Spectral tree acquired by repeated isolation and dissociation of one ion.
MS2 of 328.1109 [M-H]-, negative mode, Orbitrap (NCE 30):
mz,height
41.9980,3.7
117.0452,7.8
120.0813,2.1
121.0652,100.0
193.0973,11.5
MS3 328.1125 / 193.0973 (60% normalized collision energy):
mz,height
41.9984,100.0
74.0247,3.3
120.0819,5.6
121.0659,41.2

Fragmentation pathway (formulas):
C17H18N3O2S-, minus C7H5NS gives C10H13N2O2-
- Assigned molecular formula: C17H19N3O2S
- Report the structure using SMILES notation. Cc1ccc(C)c(OCC(=O)NNC(=S)Nc2ccccc2)c1
